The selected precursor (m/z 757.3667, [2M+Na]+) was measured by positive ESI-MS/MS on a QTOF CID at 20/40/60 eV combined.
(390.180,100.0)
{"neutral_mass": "367.1896", "formula": "C21H25N3O3", "precursor_ion": "C42H50N6NaO6+"}
